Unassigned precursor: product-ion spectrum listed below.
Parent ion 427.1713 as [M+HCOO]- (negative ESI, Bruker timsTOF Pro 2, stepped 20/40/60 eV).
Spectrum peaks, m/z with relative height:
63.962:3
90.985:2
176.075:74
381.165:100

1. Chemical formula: C19H27FN2O3S
2. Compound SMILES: Cc1cc(C(NC(=O)N2CCC(C)(C)S(=O)(=O)CC2)C2CC2)ccc1F
